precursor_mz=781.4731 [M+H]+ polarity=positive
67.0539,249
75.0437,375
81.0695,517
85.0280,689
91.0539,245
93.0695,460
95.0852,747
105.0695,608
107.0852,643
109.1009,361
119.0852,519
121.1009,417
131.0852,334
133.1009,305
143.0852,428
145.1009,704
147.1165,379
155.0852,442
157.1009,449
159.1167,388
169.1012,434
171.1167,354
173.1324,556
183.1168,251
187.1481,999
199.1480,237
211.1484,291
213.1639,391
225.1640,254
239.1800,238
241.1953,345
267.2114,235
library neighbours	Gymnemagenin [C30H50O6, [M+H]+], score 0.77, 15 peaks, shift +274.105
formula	C42H68O13
class	Prenol lipids
np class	Terpenoids; Triterpenoids
smiles	C1CC2(C)C(CCC3(C)C2C=CC2=C4CC(C)(C)CCC4(CO)C(O)CC23C)C(C)(CO)C1OC1OC(C)C(O)C(OC2OC(CO)C(O)C(O)C2O)C1O
name	saikosaponin B
instrument	Orbitrap ID-X
collision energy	60% (normalized)
